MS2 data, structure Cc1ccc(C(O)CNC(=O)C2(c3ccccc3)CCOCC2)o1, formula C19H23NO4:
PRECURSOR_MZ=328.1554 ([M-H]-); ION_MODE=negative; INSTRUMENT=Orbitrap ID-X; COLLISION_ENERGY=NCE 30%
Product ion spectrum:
major (over 30%) | 166.0506 [C8H8NO3-] 246.1136 [C14H16NO3-]
moderate (5 to 30%) | 41.9980 [CNO-] 84.0086 [C3H2NO2-] 115.0547 [C9H7-] 138.0557 [C7H8NO2-] 145.0654 [C10H9O-] 159.0811 [C11H11O-] 161.0968 [C11H13O-] 328.1563 [C19H22NO4-]
